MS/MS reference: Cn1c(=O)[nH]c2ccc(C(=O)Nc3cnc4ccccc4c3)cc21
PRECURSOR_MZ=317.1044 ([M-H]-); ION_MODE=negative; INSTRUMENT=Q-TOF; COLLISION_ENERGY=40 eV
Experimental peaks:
Strong: 132.033 [C7H4N2O-]; 143.062 [C9H7N2-]; 147.057 [C8H7N2O-] | Medium: 116.051; 146.049 [C8H6N2O-]; 169.040 [C10H5N2O-]; 317.104 [C18H13N4O2-] | Weak: 145.042 [C8H5N2O-]; 258.068; 274.099
Collision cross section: 181.9
